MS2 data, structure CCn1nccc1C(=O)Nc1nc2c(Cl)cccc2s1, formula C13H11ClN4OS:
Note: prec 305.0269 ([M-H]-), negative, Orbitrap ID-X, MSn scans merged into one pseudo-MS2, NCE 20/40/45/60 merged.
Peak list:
57.975 13
67.030 24 C3H3N2-
68.050 5
181.971 5 C7H3ClN2S-
182.979 52 C7H4ClN2S-
183.963 7
276.995 26 C11H6ClN4OS-
305.027 100 C13H10ClN4OS-
